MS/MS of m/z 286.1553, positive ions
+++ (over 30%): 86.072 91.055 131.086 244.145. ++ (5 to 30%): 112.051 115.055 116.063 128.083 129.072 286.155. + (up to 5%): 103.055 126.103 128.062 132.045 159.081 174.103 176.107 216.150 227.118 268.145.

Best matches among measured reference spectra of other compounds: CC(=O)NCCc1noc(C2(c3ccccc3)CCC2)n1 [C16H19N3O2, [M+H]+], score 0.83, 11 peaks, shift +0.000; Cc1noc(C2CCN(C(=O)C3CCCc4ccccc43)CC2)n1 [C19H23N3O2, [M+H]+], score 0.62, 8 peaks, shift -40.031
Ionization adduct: [M+H]+
Formula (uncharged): C16H19N3O2
What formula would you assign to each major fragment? 244.145 C14H18N3O+; 131.086 C10H11+; 112.051 C4H6N3O+; 91.055 C7H7+; 86.072 C3H8N3+
How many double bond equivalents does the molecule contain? 9
Structure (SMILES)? O=C(C)NCCc1noc(C(c2ccccc2)C2CC2)n1
Which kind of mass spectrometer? Bruker timsTOF Pro 2
CE: 20/40/60 eV combined
Collision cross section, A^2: 166.5
